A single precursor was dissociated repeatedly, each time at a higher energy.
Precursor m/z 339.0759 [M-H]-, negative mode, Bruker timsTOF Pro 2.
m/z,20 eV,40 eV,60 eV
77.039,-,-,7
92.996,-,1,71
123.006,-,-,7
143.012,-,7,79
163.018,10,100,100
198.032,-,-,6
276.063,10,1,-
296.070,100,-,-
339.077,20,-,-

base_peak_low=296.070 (C15H10F4NO-); base_peak_high=163.018 (C7H3F4-)
Question: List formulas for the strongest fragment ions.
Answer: 296.070 C15H10F4NO-; 276.063 C15H9F3NO-; 163.018 C7H3F4-; 143.012 C7H2F3-
Question: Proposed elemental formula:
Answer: C16H12F4N2O2
Question: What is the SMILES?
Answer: NC(=O)C(NC(=O)c1ccc(F)c(C(F)(F)F)c1)c1ccccc1
Question: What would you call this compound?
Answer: 2-{[4-fluoro-3-(trifluoromethyl)phenyl]formamido}-2-phenylacetamide
